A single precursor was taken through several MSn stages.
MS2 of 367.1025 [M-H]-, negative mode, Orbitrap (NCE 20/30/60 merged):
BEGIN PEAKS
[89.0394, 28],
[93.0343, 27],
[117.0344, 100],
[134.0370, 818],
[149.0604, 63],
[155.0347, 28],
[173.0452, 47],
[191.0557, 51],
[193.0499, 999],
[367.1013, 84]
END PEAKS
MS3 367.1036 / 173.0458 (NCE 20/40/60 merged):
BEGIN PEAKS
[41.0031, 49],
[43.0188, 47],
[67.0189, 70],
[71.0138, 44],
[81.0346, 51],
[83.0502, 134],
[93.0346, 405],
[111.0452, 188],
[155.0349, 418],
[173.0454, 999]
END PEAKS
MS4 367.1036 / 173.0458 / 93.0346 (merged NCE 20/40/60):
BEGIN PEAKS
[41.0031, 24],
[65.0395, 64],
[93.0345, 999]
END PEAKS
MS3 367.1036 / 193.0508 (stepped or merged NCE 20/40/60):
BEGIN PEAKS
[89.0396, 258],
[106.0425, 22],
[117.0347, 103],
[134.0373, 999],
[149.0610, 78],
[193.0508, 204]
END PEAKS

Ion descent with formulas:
C17H19O9-, minus C10H10O4 gives C7H9O5-, minus CH4O4 gives C6H5O-
C17H19O9-, minus C7H10O5 gives C10H9O4-
Neutral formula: C17H20O9. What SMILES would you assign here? C(=Cc1ccc(O)c(OC)c1)C(=O)OC1CC(O)(C(=O)O)CC(O)C1O. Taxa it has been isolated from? Coffea canephora, Artemisia annua, Prunus cerasus, among others.
